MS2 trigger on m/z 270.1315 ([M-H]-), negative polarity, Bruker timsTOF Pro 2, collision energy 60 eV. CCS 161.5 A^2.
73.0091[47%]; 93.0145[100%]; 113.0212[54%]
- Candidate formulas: C14H19F2NO2 (+1.4 ppm), C11H20F3NO3 (-2.8 ppm), C7H16F3N7O (+7.1 ppm), C7H22N5O4P (-8.0 ppm), C8H22ClN5O3 (-8.6 ppm); 14 CHNOPSFCl formulas within 10 ppm
- Elemental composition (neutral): C14H19F2NO2
- Determine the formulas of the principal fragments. 113.0212 C6H3F2-, 93.0145 C6H2F-
- Structure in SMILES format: CC(C)(C)C(CCO)NC(=O)c1ccc(F)c(F)c1
